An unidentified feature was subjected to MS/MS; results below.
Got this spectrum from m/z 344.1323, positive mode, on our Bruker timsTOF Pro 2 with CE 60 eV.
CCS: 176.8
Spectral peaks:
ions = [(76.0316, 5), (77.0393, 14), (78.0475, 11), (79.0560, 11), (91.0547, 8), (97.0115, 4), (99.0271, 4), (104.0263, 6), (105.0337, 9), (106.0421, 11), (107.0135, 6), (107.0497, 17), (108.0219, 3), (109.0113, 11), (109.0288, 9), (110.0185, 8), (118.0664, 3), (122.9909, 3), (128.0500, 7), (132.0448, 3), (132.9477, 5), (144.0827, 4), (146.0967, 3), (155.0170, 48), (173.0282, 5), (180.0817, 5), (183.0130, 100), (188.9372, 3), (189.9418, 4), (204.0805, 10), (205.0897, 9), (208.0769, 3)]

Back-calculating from [M+H]+, 344.1323 - 1.0073 yields a neutral mass of 343.1250 Da.
61 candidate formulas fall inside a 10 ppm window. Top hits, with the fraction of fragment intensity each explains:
C12H21N7OS2 +0.4 ppm, 89%
C16H22FNO4S -1.0 ppm, 91%
C14H16F3N5O2 -1.7 ppm, 91%
C19H21NO3S +2.4 ppm, 93%
In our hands C19H21NO3S and C14H16F3N5O2 covered the product ions equally; we went with C19H21NO3S (+2.4 ppm, RDBE 10).
Explaining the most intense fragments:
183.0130 C8H7O3S+, loss of C11H15N
155.0170 C7H7O2S+, loss of C12H15NO
107.0497 C7H7O+, loss of C12H15NO2S
78.0475 C6H6+, loss of C13H16NO3S
77.0393 C6H5+, loss of C13H17NO3S; phenyl
For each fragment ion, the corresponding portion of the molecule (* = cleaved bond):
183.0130 *C(=O)c1cccc(S(C)(=O)=O)c1
155.0170 *c1cccc(S(C)(=O)=O)c1
107.0497 *C(=O)c1cccc(*)c1
The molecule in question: 1-(3-methanesulfonylbenzoyl)-5-methyl-2,3,4,5-tetrahydro-1H-1-benzazepine (C19H21NO3S), SMILES CC1CCCN(C(=O)c2cccc(S(C)(=O)=O)c2)c2ccccc21.
